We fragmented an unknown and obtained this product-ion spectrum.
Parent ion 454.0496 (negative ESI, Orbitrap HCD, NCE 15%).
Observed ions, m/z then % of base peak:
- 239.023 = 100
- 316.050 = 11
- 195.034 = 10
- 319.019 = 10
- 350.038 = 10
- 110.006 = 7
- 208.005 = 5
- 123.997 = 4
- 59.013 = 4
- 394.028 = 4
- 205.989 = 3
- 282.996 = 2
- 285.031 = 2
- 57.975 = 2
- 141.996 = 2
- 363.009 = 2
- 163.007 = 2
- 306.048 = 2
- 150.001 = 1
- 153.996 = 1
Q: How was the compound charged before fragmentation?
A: [M-H]-
Q: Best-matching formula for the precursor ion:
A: C16H16N5O7S2-
Q: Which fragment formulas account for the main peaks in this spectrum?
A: 394.028 C14H12N5O5S2-, 123.997 C4H2N3S-, 110.006 C5H4NS-, 59.013 C2H3O2-
Q: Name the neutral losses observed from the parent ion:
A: C2H4O2 (acetic acid) to 394.028
Q: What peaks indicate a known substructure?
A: 59.013 = acetate or sugar cross-ring ion
Q: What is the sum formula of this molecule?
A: C16H17N5O7S2
Q: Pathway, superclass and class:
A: Amino acids and Peptides / β-lactams / Cephalosporins
Q: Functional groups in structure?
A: carboxylic acid; ester; amide; lactam; thioether; thiazole
Q: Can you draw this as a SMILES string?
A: CON=C(C(=O)NC1C(=O)N2C(C(=O)O)=C(COC(C)=O)CSC12)c1csc(N)n1
Q: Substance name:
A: cefotaxime
